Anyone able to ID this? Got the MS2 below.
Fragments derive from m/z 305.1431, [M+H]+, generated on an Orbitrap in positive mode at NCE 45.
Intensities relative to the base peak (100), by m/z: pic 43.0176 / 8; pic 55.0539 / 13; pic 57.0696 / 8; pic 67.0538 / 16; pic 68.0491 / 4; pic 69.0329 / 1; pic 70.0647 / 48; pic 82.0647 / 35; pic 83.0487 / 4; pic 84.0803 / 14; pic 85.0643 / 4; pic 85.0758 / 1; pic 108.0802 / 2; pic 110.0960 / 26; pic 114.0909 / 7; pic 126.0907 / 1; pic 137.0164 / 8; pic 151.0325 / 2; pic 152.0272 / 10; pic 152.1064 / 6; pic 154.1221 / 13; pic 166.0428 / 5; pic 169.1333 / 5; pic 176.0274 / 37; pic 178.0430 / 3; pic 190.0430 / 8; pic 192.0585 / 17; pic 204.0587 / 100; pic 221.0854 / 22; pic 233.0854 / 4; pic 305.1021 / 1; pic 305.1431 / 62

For [M+H]+ the neutral molecule weighs 305.1431 - 1.0073 = 304.1358.
My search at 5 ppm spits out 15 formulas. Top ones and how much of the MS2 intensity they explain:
C15H20N4OS +0.1 ppm, 100%
C14H22ClFN2O2 +1.4 ppm, 100%
C13H22FN2O3P +2.0 ppm, 100%
C12H18F2N4O3 +3.7 ppm, 98%
Rather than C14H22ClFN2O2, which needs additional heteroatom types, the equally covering C15H20N4OS is selected (+0.1 ppm, RDBE 8).
Fragment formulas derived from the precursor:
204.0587 C10H10N3S+, loss of C5H11NO
176.0274 C8H6N3S+, loss of C7H15NO
110.0960 C7H12N+, loss of C8H9N3OS
82.0647 C5H8N+, loss of C10H13N3OS
70.0647 C4H8N+, loss of C11H13N3OS; pyrrolinium (proline/pyrrolidine immonium)
Explained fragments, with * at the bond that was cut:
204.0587 *CCC(C*)Nc1ncnc2ccsc12
70.0647 *C1CCN(*)C1
Thus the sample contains 1-(oxan-4-yl)-N-{thieno[3,2-d]pyrimidin-4-yl}pyrrolidin-3-amine (C15H20N4OS), drawn as c1nc(NC2CCN(C3CCOCC3)C2)c2sccc2n1.
